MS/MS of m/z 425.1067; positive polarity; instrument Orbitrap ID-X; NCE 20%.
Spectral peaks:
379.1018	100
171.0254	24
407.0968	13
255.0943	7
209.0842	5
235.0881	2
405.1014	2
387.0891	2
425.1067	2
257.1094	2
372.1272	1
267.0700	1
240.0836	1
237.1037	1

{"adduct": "[M+H]+", "formula": "C20H19ClF2N2O4", "smiles": "O=C(c1ccccc1OC(F)F)N1CCN(C(=O)C(O)c2ccccc2Cl)CC1"}
